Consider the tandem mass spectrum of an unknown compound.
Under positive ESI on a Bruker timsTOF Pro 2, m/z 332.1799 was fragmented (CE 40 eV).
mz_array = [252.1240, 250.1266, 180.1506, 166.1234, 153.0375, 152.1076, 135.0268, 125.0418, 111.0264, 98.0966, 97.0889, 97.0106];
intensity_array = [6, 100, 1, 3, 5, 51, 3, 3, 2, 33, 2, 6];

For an [M+H]+ ion, the uncharged species has mass 332.1799 - 1.0073 = 331.1726 Da.
formula_candidates=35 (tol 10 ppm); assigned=C18H25N3OS; error=+2.4 ppm; rdbe=8
Fragment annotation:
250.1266 C14H20NOS+, loss of C4H6N2
153.0375 C8H9OS+, loss of C10H17N3
152.1076 C9H14NO+, loss of C9H12N2S
98.0966 C6H12N+, loss of C12H14N2OS
97.0106 C5H5S+, loss of C13H21N3O
Fragmentation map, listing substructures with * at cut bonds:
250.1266 *CC1CCCCN1C(=O)CCCc1cccs1
153.0375 *C(=O)CCCc1cccs1
98.0966 *CC1CCCCN1*
97.0106 *Cc1cccs1
The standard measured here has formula C18H25N3OS and structure Cc1cnn(CC2CCCCN2C(=O)CCCc2cccs2)c1.
